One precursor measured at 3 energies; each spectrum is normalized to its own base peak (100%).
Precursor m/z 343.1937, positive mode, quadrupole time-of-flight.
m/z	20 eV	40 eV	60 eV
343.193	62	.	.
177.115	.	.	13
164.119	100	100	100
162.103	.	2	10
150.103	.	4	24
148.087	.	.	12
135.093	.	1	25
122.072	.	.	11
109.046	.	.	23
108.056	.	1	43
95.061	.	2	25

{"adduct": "[M+H]+", "fragments": "164.119 C9H14N3+; 162.103 C9H12N3+; 148.087 C8H10N3+; 109.046 C7H6F+", "formula": "C19H23FN4O", "smiles": "Fc1ccc2c(c1)C(NCc1cnc(N3CCCC3)nc1)CCCO2"}
